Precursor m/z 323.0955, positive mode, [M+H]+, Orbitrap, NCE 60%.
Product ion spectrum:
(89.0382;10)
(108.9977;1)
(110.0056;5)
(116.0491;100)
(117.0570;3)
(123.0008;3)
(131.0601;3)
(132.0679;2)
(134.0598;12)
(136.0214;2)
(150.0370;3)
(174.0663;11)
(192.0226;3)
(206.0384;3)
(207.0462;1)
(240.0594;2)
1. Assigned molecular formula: C17H14N4OS
2. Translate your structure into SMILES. N#Cc1ccccc1Cn1nc(-c2cccs2)n(C2CC2)c1=O
